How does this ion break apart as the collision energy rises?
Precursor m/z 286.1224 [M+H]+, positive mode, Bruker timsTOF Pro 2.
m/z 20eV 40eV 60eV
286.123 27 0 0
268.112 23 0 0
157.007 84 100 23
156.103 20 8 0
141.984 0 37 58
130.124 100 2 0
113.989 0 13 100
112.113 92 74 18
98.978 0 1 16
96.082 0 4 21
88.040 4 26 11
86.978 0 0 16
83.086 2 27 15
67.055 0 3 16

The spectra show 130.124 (C7H16NO+) as the strongest signal at low energy, with 113.989 (C3H2N2OS+) taking its place at high energy.
Base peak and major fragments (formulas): 268.112 C12H18N3O2S+, 157.007 C5H5N2O2S+, 156.103 C8H14NO2+, 141.984 C4H2N2O2S+, 130.124 C7H16NO+, 113.989 C3H2N2OS+, 112.113 C7H14N+, 98.978 C3HNOS+
What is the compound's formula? C12H19N3O3S
2D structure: COc1cnc(NC(=O)N2CCCC(C)(O)CC2)s1
